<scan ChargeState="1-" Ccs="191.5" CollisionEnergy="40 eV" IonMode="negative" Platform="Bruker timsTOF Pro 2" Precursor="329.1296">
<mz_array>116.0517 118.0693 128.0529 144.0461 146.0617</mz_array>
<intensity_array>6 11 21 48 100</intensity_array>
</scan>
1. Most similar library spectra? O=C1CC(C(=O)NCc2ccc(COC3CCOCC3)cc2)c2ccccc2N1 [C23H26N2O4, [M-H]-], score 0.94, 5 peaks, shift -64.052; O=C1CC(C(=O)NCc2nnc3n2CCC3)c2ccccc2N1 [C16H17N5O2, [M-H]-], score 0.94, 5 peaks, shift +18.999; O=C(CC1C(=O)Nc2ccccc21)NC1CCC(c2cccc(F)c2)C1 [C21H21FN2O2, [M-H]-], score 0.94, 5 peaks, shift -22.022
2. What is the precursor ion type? [M-H]-
3. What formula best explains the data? C21H18N2O2
4. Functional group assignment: amide; lactam; benzene ring
5. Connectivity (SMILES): O=C1CC(C(=O)NCc2ccc3ccccc3c2)c2ccccc2N1
